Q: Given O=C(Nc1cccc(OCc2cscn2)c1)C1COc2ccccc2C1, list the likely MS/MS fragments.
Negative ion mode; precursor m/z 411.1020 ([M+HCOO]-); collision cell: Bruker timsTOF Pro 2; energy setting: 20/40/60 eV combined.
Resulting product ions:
107.037[8] C6H5NO-,119.050[20] C8H7O-,120.046[4] C7H6NO-,133.067[2] C9H9O-,134.025[8] C7H4NO2-,147.045[77] C9H7O2-,266.082[6] C16H12NO3-,365.096[100] C20H17N2O3S-
